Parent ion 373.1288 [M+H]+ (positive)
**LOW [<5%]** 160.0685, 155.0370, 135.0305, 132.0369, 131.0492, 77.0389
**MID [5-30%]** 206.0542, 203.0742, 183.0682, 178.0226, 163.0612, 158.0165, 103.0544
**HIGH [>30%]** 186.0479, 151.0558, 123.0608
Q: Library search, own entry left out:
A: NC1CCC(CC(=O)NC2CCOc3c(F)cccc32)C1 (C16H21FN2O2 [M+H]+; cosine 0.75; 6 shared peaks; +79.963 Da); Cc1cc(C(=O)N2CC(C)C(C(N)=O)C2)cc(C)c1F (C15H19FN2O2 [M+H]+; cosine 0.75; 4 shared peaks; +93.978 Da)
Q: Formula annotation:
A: C16H16F4N4O2
Q: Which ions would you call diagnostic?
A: 77.0389 = phenyl
Q: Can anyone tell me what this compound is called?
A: 3-[1-ethyl-5-(trifluoromethyl)-1H-pyrazol-4-yl]-1-[(4S)-8-fluoro-3,4-dihydro-2H-1-benzopyran-4-yl]urea
Q: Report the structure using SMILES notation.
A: CCn1ncc(NC(=O)NC2CCOc3c(F)cccc32)c1C(F)(F)F
Q: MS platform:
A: Bruker timsTOF Pro 2
Q: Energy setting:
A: 40 eV
Q: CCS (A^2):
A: 177.2
